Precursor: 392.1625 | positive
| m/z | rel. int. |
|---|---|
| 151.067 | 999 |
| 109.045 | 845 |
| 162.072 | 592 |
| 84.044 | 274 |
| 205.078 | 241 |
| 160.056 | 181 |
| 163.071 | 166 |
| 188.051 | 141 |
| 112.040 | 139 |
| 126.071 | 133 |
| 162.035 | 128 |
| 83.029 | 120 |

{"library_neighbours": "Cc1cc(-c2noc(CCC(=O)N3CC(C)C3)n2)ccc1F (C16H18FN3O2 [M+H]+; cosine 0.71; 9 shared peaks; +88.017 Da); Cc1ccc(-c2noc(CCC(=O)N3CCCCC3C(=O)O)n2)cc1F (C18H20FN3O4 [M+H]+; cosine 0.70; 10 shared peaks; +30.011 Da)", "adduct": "[M+H]+", "formula": "C19H22FN3O5", "precursor_ion": "C19H23FN3O5+", "fragments": "205.078 C11H10FN2O+, 188.051 C11H7FNO+, 151.067 C8H8FN2+, 109.045 C7H6F+, 84.044 C4H6NO+", "diagnostic_ions": "109.045 = fluorobenzyl", "smiles": "Cc1ccc(-c2noc(CCC(=O)N(CC(=O)O)C3CCOCC3)n2)cc1F", "instrument": "Bruker timsTOF Pro 2", "collision_energy": "60 eV", "ccs": "194.6"}
